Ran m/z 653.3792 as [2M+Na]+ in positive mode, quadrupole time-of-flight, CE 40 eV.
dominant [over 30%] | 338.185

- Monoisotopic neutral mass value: 315.1947
- what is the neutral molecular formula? C18H25N3O2
- Formula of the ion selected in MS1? C36H50N6NaO4+
- Major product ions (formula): 338.185 C18H25N3NaO2+
